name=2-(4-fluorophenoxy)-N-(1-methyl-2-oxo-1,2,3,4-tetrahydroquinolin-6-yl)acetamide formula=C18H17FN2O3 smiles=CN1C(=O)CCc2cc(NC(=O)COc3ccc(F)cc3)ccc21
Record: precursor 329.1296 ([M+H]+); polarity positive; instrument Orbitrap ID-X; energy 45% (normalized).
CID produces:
mz 109.0444 intens 0.65 = C7H6F+, mz 175.0990 intens 0.08 = C11H13NO+, mz 176.0942 intens 0.11 = C10H12N2O+, mz 189.1023 intens 0.06 = C11H13N2O+, mz 217.0972 intens 1.00 = C12H13N2O2+,
mz 329.1302 intens 0.08 = C18H18FN2O3+
